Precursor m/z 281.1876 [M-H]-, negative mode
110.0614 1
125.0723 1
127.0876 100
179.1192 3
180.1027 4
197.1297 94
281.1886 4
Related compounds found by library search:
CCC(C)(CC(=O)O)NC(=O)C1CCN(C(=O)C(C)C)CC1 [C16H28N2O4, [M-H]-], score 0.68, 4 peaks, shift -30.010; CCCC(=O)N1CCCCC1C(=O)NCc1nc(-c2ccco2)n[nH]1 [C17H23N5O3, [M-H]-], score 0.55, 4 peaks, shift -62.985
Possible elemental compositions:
C8H26N8OS (-0.5 ppm), C15H26N2O3 (+1.9 ppm), C8H23FN8O2 (+7.4 ppm); 10 CHNOPSFCl formulas within 10 ppm
MolecularFormula:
C15H26N2O3
Major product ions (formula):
197.1297 C10H17N2O2-; 180.1027 C10H14NO2-; 127.0876 C6H11N2O-
Loss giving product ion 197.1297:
C5H8O
Groups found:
amide, alcohol, piperidine
Structure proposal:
CCCC(=O)N1CCCCC1C(=O)NC1CC(C)(O)C1
Instrument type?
Bruker timsTOF Pro 2
Which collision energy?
20/40/60 eV combined
Collision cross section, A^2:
170.3
